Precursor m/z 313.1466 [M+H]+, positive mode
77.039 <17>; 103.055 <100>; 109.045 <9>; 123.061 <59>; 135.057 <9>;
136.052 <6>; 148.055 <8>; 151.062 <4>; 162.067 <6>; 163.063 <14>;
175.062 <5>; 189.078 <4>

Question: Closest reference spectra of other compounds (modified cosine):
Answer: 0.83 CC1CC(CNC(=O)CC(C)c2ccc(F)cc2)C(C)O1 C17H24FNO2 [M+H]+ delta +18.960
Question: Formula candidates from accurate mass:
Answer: C17H17FN4O (+2.2 ppm), C10H25N4O3PS (+2.6 ppm), C9H18F6N4O (+2.7 ppm), C16H22ClFN2O (-3.7 ppm), C9H21FN6O3S (+4.3 ppm); 35 CHNOPSFCl formulas within 10 ppm
Question: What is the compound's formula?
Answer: C17H17FN4O
Question: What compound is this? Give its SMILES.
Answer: Cc1noc2ncnc(N(CCc3cccc(F)c3)C3CC3)c12
Question: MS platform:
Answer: Bruker timsTOF Pro 2
Question: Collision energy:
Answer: 40 eV
Question: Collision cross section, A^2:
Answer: 166.9
